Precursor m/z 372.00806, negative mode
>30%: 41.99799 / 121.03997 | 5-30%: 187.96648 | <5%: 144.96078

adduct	[M+Cl]-
candidate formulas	C15H13Cl2N3O2 (+0.5 ppm), C8H13Cl2N9S (-1.5 ppm), C21H7NO4 (+3.4 ppm); 50 CHNOPSFCl formulas within 5 ppm
formula	C15H13Cl2N3O2
smiles	O=C(NCCNC(=O)c1ccc(Cl)c(Cl)c1)c1ccncc1
name	N-{2-[(3,4-dichlorobenzoyl)amino]ethyl}isonicotinamide
instrument	Orbitrap ID-X
collision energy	60% (normalized)
